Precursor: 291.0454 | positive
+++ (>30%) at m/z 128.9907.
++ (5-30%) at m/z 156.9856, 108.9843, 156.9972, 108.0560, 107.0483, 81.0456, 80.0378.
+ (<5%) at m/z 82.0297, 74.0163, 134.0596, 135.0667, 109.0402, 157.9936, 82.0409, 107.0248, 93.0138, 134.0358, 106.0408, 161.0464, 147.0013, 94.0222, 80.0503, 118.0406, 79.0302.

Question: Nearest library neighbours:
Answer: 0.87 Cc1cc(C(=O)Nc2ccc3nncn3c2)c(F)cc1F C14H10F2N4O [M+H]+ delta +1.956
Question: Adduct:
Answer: [M+H]+
Question: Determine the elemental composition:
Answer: C13H8ClFN4O
Question: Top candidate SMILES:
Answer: O=C(Nc1ccc2nncn2c1)c1ccc(F)c(Cl)c1
Question: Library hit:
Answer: 3-chloro-4-fluoro-N-{[1,2,4]triazolo[4,3-a]pyridin-6-yl}benzamide
Question: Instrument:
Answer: Bruker timsTOF Pro 2
Question: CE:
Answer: 60 eV
Question: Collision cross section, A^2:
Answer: 168.3
